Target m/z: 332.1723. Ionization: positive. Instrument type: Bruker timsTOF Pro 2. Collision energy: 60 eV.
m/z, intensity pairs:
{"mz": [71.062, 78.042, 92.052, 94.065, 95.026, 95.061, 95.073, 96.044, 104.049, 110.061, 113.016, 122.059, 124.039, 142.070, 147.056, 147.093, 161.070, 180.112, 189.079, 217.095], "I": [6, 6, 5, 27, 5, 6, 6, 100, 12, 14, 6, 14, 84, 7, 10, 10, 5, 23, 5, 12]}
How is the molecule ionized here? [M+H]+. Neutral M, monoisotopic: 331.1644. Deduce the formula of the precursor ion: C16H22N5O3+. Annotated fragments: 147.093 C9H11N2+; 147.056 C8H7N2O+; 124.039 C6H6NO2+; 96.044 C5H6NO+; 95.061 C5H7N2+. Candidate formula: C16H21N5O3. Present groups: amide, pyrrolidine, pyrimidine. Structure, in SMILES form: CCc1nc(C(=O)N2CCC(c3cc(O)nc(N(C)C)n3)C2)co1.
